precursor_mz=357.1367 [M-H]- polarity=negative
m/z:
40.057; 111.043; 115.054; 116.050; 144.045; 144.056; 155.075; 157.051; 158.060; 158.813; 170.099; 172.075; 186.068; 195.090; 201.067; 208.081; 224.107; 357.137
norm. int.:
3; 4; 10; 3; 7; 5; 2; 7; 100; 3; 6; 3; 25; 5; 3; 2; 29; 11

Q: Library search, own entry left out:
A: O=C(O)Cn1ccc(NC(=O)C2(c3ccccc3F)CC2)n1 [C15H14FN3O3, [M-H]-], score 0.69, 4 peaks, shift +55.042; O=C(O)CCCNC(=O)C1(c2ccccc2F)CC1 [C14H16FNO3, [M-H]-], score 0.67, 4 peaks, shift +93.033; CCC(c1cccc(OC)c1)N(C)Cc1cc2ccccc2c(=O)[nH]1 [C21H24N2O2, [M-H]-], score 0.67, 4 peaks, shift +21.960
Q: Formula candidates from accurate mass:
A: C15H24Cl2N6 (+0.1 ppm), C18H19FN4O3 (-0.4 ppm), C11H19FN10OS (-2.3 ppm), C9H24FN8O2PS (-6.9 ppm); 76 CHNOPSFCl formulas within 10 ppm
Q: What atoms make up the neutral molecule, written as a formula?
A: C18H19FN4O3
Q: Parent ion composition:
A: C18H18FN4O3-
Q: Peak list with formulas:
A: 224.107 C15H14NO-; 158.060 C10H8NO-; 115.054 C9H7-
Q: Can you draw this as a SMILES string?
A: Nc1nnc(C23COCC2CN(C(=O)C2(c4ccccc4F)CC2)C3)o1
Q: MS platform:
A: Bruker timsTOF Pro 2
Q: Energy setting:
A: 40 eV
Q: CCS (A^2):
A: 182.2
